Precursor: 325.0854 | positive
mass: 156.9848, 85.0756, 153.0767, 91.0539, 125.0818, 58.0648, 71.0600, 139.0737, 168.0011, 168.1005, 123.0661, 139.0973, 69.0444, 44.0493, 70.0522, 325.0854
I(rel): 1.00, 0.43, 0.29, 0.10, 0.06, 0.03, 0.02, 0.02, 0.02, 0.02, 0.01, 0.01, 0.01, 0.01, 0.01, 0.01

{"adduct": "[M+H]+", "neutral_mass": "324.0789", "candidate_formulas": "C9H15Cl2FN8 (+0.1 ppm), C14H14ClFN4O2 (-2.5 ppm), C16H18Cl2N2O (-4.6 ppm), C11H14F6O4 (-4.6 ppm); 45 CHNOPSFCl formulas within 5 ppm", "formula": "C14H14ClFN4O2", "precursor_ion": "C14H15ClFN4O2+", "fragments": "156.9848 C7H3ClFO+; 153.0767 C6H9N4O+; 125.0818 C5H9N4+", "smiles": "COc1ncc(NC(=O)c2ccc(F)cc2Cl)c(N(C)C)n1", "instrument": "Orbitrap ID-X", "collision_energy": "60% (normalized)"}
